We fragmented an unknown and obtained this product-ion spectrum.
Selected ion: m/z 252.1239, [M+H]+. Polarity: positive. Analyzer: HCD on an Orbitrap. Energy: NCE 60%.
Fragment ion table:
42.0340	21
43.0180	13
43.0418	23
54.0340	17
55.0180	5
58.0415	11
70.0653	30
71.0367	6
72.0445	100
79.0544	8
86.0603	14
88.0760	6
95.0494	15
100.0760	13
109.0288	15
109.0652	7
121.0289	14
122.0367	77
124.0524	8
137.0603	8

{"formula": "C13H17NO4", "groups": "amide, alcohol, methoxy, benzene ring", "smiles": "COc1ccccc1OCC(=O)N1CC(C)(O)C1"}
